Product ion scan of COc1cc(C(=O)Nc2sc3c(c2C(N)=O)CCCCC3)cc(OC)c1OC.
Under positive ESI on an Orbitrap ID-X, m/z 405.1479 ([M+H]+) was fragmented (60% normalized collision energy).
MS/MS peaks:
(195.065, 100) (C10H11O4+); (152.047, 11) (C8H8O3+); (139.075, 9) (C8H11O2+);
(167.070, 7) (C9H11O3+); (185.081, 5); (79.054, 4);
(124.052, 4) (C7H8O2+); (109.065, 3) (C7H9O+)
